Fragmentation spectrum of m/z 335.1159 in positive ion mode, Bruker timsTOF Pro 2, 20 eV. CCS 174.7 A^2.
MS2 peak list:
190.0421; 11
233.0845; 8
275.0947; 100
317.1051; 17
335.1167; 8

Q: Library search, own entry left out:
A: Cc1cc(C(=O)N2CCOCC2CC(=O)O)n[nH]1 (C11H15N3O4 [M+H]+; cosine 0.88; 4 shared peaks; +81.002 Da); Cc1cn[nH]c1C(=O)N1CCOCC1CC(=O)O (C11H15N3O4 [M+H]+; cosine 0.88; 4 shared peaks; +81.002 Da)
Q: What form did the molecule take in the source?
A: [M+H]+
Q: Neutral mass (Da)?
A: 334.1077
Q: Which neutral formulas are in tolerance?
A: C15H15FN4O4 (+2.7 ppm), C14H20ClFN2O4 (-2.8 ppm), C13H12F2N8O (-4.8 ppm), C10H24ClFN4OS2 (+6.6 ppm), C13H15ClN8O (+8.6 ppm); 79 CHNOPSFCl formulas within 10 ppm
Q: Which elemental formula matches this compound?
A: C15H15FN4O4
Q: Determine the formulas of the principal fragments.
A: 317.1051 C15H14FN4O3+, 275.0947 C13H12FN4O2+, 190.0421 C9H5FN3O+
Q: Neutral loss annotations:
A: H2O (water) to 317.1051; C2H4O2 (acetic acid) to 275.0947
Q: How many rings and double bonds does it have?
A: 10
Q: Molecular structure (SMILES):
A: O=C(O)CC1COCCN1C(=O)c1cnn(-c2ccc(F)cc2)n1
